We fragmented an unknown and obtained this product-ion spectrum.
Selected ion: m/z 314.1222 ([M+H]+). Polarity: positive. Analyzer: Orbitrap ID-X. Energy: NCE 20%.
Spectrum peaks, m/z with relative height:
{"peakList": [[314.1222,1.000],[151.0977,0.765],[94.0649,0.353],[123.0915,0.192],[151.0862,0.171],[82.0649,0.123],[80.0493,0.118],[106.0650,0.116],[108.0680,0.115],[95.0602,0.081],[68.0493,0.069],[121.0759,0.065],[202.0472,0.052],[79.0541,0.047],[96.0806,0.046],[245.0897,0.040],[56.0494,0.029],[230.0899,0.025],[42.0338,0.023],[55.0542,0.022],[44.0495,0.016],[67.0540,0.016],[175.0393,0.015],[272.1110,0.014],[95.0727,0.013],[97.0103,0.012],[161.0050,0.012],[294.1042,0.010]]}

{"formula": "C13H14F3N5O", "smiles": "FC(F)(F)c1cccc(OC2CN(CCn3ccnn3)C2)n1"}
